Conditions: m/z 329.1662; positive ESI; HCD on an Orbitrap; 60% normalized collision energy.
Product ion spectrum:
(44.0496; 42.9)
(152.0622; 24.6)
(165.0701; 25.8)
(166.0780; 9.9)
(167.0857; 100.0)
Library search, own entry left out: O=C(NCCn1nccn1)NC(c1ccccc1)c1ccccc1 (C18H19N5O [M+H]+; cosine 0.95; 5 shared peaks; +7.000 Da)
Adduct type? [M+H]+
Formula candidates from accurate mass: C19H21FN2O2 (+0.7 ppm), C16H25ClF4 (+2.5 ppm), C16H22F2N2O3 (-2.8 ppm), C14H22ClFN6 (+3.3 ppm); 22 CHNOPSFCl formulas within 5 ppm
What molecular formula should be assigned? C19H21FN2O2
MS2 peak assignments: 167.0857 C13H11+, 166.0780 C13H10+, 165.0701 C13H9+, 44.0496 C2H6N+
The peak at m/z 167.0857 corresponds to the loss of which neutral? C6H11FN2O2
Substructures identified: amide, benzene ring
Deduced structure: CC(NC(=O)C(c1ccccc1)c1ccccc1)C(=O)NCCF
